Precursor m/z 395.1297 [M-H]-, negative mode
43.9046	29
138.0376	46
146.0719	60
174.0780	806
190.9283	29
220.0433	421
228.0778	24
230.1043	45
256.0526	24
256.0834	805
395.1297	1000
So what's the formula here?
C19H20N6O2S
Which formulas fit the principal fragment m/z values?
256.0834 C12H10N5O2-; 230.1043 C11H12N5O-; 220.0433 C11H10NO2S-; 174.0780 C8H8N5-; 138.0376 C7H8NS-
The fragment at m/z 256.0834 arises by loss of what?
C7H9NS
Resolved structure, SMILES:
N1(C(=O)CCC(=O)Nc2cccc(-c3nnnn3C)c2)CCc2sccc2C1
Instrument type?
Orbitrap ID-X
Which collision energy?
NCE 20
